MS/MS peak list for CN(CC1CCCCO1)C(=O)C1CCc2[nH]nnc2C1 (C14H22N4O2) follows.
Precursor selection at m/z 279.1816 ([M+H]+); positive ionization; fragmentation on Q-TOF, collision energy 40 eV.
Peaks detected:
strong (>30%): 130.123 [C7H16NO+] 122.071 [C6H8N3+] 122.060 [C7H8NO+] 97.065 [C6H9O+] 94.065 [C6H8N+] 81.070 [C6H9+] 79.054 [C6H7+] 77.039
medium (5-30%): 251.175 153.103 128.107 [C7H14NO+] 113.084 112.112 [C7H14N+] 96.081 [C6H10N+] 93.058 [C6H7N+] 88.039 70.065 [C4H8N+] 69.070 [C5H9+] 67.054 [C5H7+] 65.038 [C5H5+]
Ion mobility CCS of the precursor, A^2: 169.8
